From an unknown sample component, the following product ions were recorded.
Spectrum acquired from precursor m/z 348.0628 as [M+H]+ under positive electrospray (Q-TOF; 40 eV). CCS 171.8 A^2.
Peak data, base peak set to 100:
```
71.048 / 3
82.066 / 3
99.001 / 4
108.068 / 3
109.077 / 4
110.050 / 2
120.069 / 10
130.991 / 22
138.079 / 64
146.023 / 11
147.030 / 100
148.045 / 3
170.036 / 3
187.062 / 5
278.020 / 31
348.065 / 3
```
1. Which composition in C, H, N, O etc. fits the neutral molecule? C13H12F3N3O3S
2. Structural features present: aniline nitrogen; sulfonamide; benzene ring; pyrazole; aryl fluoride
3. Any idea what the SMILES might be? O=S(=O)(Nc1ccc(F)c(F)c1F)c1cnn(C2CCOC2)c1
